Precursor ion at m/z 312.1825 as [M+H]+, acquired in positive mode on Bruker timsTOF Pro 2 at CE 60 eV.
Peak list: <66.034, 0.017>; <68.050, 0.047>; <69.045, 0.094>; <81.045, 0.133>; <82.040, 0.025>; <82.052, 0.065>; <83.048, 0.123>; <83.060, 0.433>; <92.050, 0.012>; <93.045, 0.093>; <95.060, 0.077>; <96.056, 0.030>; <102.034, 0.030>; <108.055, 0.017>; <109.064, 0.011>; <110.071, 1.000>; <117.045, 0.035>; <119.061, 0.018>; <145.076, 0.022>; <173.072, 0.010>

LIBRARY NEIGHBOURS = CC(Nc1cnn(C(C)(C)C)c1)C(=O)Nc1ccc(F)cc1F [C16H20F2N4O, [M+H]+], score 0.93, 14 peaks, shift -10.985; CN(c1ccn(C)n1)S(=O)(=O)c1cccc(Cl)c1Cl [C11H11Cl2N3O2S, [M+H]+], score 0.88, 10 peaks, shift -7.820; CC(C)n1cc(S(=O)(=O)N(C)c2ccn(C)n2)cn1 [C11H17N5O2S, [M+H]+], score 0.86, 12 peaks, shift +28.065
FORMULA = C17H21N5O
FRAGMENTS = 117.045 C7H5N2+, 110.071 C5H8N3+, 95.060 C5H7N2+, 93.045 C5H5N2+, 69.045 C3H5N2+
SMILES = O=C(Nc1cccc(C#N)c1)C(C)Nc1cnn(C(C)(C)C)c1
